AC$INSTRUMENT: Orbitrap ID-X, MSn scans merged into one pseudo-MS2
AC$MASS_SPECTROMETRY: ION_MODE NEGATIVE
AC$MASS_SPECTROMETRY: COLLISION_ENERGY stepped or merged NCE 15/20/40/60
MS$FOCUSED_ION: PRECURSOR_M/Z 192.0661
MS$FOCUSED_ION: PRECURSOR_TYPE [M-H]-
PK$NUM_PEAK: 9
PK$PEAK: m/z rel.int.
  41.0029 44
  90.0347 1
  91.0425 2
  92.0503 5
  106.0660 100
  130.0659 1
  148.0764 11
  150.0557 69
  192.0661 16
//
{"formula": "C10H11NO3", "fragments": "150.0557 C8H8NO2-, 106.0660 C7H8N-, 41.0029 C2HO-", "smiles": "CC(=O)N(C)c1ccccc1C(=O)O"}
